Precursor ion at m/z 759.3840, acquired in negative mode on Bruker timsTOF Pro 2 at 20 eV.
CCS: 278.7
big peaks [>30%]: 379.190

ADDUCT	[2M-H]-
FORMULA	C20H24N6O2
FRAGMENTS	379.190 C20H23N6O2-
